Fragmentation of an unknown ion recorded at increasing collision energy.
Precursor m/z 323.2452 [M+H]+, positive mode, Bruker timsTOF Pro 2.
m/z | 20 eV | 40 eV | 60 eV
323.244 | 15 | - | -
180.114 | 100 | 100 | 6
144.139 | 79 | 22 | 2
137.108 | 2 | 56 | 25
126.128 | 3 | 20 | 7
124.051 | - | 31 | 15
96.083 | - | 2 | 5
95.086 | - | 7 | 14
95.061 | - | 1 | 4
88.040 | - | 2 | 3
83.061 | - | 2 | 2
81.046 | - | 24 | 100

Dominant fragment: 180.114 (C9H14N3O+) at low energy, 81.046 (C4H5N2+) at high energy.
1. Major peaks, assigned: 180.114 C9H14N3O+, 144.139 C8H18NO+, 137.108 C8H13N2+, 126.128 C8H16N+, 124.051 C5H6N3O+, 95.086 C7H11+, 81.046 C4H5N2+
2. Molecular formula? C17H30N4O2
3. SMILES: CC(C)Cn1ccnc1CNC(=O)N(C)CC1CCCCC1O
